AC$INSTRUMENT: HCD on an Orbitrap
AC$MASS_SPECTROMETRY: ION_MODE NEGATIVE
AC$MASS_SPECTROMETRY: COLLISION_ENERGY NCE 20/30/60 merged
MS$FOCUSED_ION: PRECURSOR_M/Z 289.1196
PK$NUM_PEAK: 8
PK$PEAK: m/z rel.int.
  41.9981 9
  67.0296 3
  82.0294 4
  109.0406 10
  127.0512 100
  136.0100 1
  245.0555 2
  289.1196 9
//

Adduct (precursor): [M-H]-
Molecular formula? C15H18N2O4
Which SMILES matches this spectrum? COc1cccc(CCC(=O)NC2CCC(=O)NC2=O)c1
